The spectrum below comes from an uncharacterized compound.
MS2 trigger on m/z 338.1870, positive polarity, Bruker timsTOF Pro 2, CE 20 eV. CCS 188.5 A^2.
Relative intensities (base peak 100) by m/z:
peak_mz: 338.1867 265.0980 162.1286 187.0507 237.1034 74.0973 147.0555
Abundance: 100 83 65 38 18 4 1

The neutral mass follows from [M+H]+ as 338.1870 - 1.0073 = 337.1797 Da.
Taking C20H23N3O2 from the 30 candidates at 10 ppm (+2.1 ppm error, RDBE 11).
Diagnostic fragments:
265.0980 C16H13N2O2+, loss of diethylamine (C4H11N)
237.1034 C15H13N2O+, loss of C5H11NO
187.0507 C10H7N2O2+, loss of C10H17N
162.1286 C11H16N+, loss of C9H8N2O2
74.0973 C4H12N+, loss of C16H12N2O2
Substructures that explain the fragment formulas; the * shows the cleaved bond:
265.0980 *C(C(=O)Nc1ccc2c(c1)CC(=O)N2)c1ccccc1
187.0507 *C(*)C(=O)Nc1ccc2c(c1)CC(=O)N2
162.1286 *C(c1ccccc1)N(CC)CC
74.0973 *N(CC)CC
The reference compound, CCN(CC)C(C(=O)Nc1ccc2c(c1)CC(=O)N2)c1ccccc1, has the formula C20H23N3O2.
